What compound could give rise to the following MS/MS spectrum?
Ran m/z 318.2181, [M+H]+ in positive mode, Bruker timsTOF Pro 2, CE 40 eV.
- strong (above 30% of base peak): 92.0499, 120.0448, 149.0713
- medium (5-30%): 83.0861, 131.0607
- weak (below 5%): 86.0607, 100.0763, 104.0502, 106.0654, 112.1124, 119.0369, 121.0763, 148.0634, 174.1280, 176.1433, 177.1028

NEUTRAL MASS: 317.2103
DIAGNOSTIC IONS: 100.0763 = methylene-morpholinium
FORMULA: C18H27N3O2
RDBE: 7
SMILES: CC(C)(CNC(=O)c1ccc(CN2CCOCC2)cn1)C1CC1
